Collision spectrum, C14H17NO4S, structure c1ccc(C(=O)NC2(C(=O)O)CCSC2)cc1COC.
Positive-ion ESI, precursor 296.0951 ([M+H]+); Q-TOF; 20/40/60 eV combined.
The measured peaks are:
(77.0394, 3)[C6H5+] (89.0391, 49)[C7H5+] (91.0544, 5)[C7H7+] (102.0378, 4)[C4H8NS+] (119.0494, 5)[C8H7O+] (121.0651, 10)[C8H9O+] (149.0606, 100)[C9H9O2+].
